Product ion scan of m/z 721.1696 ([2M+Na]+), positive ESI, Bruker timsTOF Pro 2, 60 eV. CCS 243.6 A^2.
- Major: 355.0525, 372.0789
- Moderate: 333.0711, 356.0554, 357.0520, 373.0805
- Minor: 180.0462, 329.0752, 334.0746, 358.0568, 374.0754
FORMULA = C16H16FN3O3S
FRAGMENTS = 372.0789 C16H16FN3NaO3S+
SMILES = CC(=O)Nc1cc(C(=O)Nc2sc(C)c(C)c2C(N)=O)ccc1F
